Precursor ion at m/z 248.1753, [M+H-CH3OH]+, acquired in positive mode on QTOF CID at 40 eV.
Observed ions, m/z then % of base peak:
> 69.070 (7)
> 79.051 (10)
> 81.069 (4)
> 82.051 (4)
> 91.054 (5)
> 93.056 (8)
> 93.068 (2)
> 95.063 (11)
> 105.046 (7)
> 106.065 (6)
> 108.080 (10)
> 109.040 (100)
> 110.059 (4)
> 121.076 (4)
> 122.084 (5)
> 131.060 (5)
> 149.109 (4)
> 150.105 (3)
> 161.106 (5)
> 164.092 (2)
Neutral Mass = 279.1947
Precursor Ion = C14H22N3O+
Fragments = 110.059 C6H8NO+; 109.040 C5H5N2O+; 93.056 C6H7N+; 91.054 C7H7+; 82.051 C4H6N2+; 81.069 C6H9+; 69.070 C5H9+
Formula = C15H25N3O2
Rdbe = 5
Groups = amide; methoxy; pyrazole
Smiles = CCC1(CC)C(OC)CC1N(C)C(=O)c1ccnn1C
